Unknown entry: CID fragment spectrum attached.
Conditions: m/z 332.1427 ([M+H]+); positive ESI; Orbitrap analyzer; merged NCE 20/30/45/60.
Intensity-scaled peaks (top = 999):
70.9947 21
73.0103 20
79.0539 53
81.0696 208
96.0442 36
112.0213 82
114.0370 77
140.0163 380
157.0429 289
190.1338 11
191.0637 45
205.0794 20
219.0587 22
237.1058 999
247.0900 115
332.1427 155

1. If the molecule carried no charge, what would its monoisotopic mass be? 331.1354
2. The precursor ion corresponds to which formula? C17H22N3O2S+
3. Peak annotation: 237.1058 C12H17N2OS+; 157.0429 C6H9N2OS+; 140.0163 C6H6NOS+; 112.0213 C5H6NS+; 81.0696 C6H9+
4. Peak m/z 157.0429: C6H9N2OS+
5. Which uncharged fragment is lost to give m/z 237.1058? C5H5NO
6. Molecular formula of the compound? C17H21N3O2S
7. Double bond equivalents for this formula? 9
8. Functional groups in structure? amide, pyridine, thiazole
9. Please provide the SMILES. Cc1nc(C)c(C(=O)NC2CCC(Oc3ccccn3)CC2)s1
